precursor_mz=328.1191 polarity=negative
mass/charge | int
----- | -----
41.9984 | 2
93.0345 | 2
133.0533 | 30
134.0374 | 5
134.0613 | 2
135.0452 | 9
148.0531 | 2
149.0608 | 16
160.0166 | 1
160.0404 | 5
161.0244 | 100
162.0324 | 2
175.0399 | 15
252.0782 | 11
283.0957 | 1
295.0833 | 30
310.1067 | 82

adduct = [M-H]-
formula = C18H19NO5
fragments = 175.0399 C10H7O3-, 161.0244 C9H5O3-, 160.0404 C9H6NO2-, 149.0608 C9H9O2-, 135.0452 C8H7O2-, 134.0374 C8H6O2-, 133.0533 C8H7NO-
class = Hydroxycinnamic acids and derivatives
groups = amide, phenol, alcohol, methoxy, benzene ring
smiles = c1(C(O)CNC(=O)C=Cc2ccc(O)c(OC)c2)ccc(O)cc1
name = N-trans-Feruloyloctopamine
reported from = Solanum melongena, Caroxylon tetrandrum, Solanum tuberosum and 2 more
instrument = Orbitrap ID-X
collision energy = NCE 30
